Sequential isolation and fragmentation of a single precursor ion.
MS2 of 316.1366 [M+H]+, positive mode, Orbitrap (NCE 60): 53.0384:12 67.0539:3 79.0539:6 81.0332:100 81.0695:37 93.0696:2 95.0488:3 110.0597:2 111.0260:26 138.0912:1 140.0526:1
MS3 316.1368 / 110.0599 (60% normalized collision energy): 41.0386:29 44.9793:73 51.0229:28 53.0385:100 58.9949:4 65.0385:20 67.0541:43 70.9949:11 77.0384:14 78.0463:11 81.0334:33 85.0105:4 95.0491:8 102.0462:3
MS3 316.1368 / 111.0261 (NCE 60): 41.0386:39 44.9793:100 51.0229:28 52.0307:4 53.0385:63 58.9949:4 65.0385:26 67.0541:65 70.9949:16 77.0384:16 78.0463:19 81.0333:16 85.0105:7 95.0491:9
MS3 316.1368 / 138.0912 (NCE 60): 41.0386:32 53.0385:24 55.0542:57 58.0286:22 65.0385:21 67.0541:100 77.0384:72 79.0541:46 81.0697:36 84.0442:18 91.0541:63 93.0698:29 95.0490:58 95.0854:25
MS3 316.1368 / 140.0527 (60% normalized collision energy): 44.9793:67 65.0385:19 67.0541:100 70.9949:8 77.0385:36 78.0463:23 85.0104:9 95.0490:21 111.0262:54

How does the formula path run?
C18H22NO2S+, minus C12H14OS gives C6H8NO+
C18H22NO2S+, minus C12H15NO2 gives C6H7S+
C18H22NO2S+, minus C10H10OS gives C8H12NO+
C18H22NO2S+, minus C11H12O2 gives C7H10NS+
Suggest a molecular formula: C18H21NO2S
Propose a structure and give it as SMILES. O=C(C1CC=CCC1)N(CCc1cccs1)Cc1ccoc1
